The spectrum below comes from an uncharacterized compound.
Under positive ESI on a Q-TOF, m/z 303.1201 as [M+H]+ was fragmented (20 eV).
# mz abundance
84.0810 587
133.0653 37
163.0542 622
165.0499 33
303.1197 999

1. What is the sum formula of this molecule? C13H22N2O2S2
2. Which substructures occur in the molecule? secondary amine, sulfonamide, piperidine, thiophene
3. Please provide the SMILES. CC(C)(C)c1ccc(S(=O)(=O)NC2CCCNC2)s1
